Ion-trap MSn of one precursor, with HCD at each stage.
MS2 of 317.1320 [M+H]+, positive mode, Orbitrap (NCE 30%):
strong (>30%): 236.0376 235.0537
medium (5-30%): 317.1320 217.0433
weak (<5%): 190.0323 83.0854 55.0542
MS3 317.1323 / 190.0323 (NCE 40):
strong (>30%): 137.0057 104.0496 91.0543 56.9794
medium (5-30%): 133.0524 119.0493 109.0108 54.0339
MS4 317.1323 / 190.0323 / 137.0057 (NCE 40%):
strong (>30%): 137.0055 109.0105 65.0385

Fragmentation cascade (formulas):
C17H21N2O2S+, minus C7H13NO gives C10H8NOS+, minus C3H3N gives C7H5OS+
{"formula": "C17H20N2O2S", "smiles": "c1ccc(-c2nc(C(=O)NC3CCCCC3)cs2)c(OC)c1"}
